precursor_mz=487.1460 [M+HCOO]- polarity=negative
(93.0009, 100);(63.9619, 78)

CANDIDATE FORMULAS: C12H28ClFN4O10 (0.0 ppm), C22H23FN4O3S (+0.7 ppm), C25H28ClO3P (+3.0 ppm); 131 CHNOPSFCl formulas within 5 ppm
FORMULA: C22H23FN4O3S
PRECURSOR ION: C23H24FN4O5S-
FRAGMENTS: 93.0009 C2H5O2S-; 63.9619 O2S-
SMILES: Fc1ccc(-c2cc(C(=O)Nc3ccc4c(c3)CCCN4S(=O)(=O)CC)n(C)n2)cc1
INSTRUMENT: Orbitrap ID-X
COLLISION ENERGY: NCE 60
